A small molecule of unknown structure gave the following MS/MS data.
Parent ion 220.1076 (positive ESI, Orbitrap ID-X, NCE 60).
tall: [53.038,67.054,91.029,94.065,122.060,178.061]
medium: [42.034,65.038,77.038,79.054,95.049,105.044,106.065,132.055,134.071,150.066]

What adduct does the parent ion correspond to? [M+H]+. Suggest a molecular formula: C11H13N3O2. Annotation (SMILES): Cc1cc(C(=O)O)c2cnn(C(C)C)c2n1.
